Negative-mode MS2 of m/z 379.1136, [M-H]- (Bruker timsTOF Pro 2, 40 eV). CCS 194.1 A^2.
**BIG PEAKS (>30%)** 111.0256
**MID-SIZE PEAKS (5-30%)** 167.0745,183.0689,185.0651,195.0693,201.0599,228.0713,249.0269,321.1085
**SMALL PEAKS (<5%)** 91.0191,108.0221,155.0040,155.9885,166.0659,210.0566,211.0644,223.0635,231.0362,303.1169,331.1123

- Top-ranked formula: C18H21FN2O4S
- Structure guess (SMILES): CCN(CC)S(=O)(=O)c1ccc(NC(=O)COc2ccccc2F)cc1
